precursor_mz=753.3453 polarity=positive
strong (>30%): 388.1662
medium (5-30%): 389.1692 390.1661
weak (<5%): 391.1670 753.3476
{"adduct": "[2M+Na]+", "formula": "C18H27N3O3S", "rdbe": "7", "instrument": "Bruker timsTOF Pro 2", "collision_energy": "20 eV", "ccs": "260.6"}
